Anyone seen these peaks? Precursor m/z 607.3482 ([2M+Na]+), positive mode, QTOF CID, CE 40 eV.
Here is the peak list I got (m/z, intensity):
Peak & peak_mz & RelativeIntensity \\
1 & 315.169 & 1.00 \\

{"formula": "C16H24N2O3", "precursor_ion": "C32H48N4NaO6+"}
